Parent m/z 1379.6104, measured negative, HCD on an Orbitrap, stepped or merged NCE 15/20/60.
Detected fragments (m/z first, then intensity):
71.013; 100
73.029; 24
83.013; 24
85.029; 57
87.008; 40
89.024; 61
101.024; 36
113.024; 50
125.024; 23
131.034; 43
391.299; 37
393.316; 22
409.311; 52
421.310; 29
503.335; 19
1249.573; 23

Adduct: [M+HCOO]-
Formula: C63H98O30
Smiles: CC1OC2OC3C(OCC(O)C3O)OC(=O)C34CCC(C)(C)CC3C3=CCC5C6(C)CC(O)C(OC7OC(CO)C(O)C(O)C7OC7OCC(OC(=O)CC(C)(O)CC(=O)OC1C(OC1OCC(O)C(O)C1O)C2O)C(O)C7O)C(C)(CO)C6CCC5(C)C3(C)CC4O
Name: Tubeimoside II
